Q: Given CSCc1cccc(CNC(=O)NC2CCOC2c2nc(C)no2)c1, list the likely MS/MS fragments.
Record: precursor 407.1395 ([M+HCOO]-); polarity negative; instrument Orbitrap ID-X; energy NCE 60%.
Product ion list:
41.998:66[CNO-] 44.998:999 144.045:54
